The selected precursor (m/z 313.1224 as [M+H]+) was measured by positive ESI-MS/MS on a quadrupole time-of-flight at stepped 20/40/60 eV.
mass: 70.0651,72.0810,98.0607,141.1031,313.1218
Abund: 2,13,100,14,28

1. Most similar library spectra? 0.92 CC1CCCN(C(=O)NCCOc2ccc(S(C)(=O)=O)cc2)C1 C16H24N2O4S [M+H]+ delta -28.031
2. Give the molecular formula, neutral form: C14H20N2O4S
3. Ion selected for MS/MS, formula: C14H21N2O4S+
4. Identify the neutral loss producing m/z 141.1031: C7H8O3S
5. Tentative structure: CS(=O)(=O)c1ccc(OCCNC(=O)N2CCCC2)cc1
6. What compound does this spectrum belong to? N-[2-(4-methanesulfonylphenoxy)ethyl]pyrrolidine-1-carboxamide
